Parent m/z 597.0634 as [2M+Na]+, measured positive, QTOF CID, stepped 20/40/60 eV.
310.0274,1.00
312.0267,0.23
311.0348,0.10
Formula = C12H14ClNO3S
Fragments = 310.0274 C12H14ClNNaO3S+
